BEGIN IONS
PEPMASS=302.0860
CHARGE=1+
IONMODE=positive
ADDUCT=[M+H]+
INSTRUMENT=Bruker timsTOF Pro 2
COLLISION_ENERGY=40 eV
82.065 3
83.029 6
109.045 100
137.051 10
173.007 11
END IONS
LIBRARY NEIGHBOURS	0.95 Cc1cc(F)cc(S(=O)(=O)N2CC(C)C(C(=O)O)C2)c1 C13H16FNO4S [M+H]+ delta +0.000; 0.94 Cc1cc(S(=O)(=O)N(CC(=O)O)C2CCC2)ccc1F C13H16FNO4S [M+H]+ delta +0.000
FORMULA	C13H16FNO4S
DIAGNOSTIC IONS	109.045 = fluorobenzyl
RDBE	6
SMILES	Cc1cc(S(=O)(=O)N2CCC(C)(C(=O)O)C2)ccc1F
